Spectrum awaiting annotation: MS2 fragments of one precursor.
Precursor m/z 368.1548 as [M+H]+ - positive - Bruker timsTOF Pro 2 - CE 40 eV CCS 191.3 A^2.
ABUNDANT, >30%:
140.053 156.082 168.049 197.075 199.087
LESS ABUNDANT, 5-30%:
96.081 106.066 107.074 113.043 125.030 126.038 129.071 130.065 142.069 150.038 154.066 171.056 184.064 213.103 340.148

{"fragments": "197.075 C9H13N2OS+, 168.049 C8H10NOS+, 140.053 C7H10NS+", "formula": "C19H21N5OS", "rdbe": "12", "groups": "amide, benzene ring, thiazole", "name": "4-tert-butyl-5-{1-phenyl-1H,4H,5H,6H,7H-[1,2,3]triazolo[4,5-c]pyridine-5-carbonyl}-1,3-thiazole", "smiles": "CC(C)(C)c1ncsc1C(=O)N1CCc2c(nnn2-c2ccccc2)C1"}
